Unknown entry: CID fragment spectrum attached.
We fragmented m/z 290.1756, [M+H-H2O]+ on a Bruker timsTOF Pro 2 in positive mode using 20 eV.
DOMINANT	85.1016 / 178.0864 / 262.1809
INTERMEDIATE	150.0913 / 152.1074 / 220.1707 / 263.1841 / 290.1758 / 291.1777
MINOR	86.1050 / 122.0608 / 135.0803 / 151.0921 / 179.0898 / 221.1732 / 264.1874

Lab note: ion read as [M+H-H2O]+, so M = 290.1756 + 17.0033 = 307.1789 Da.
Within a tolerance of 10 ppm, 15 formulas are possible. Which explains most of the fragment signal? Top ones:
C10H25N7O2S -0.5 ppm, 83%
C17H25NO4 +1.7 ppm, 83%
C12H26ClN5O2 +4.5 ppm, 73%
Equal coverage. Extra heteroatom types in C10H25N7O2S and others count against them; C17H25NO4 stands (+1.7 ppm, RDBE 6).
Product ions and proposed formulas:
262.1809 C16H24NO2+, loss of carbon monoxide (CO)
178.0864 C10H12NO2+, loss of C7H12O
152.1074 C9H14NO+, loss of C8H10O2
150.0913 C9H12NO+, loss of C8H12O2
85.1016 C6H13+, loss of C11H11NO3
Here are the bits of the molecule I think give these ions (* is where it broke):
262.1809 *C(CC)(CC)CC(=O)Nc1ccc(C)c(OCC)c1
178.0864 *C(=O)Nc1ccc(C)c(OCC)c1
152.1074 *Nc1ccc(C)c(OCC)c1
150.0913 *Nc1ccc(C)c(OCC)c1
Formula C17H25NO4 - structure CCOc1cc(NC(=O)CC(CC)(CC)C(=O)O)ccc1C.
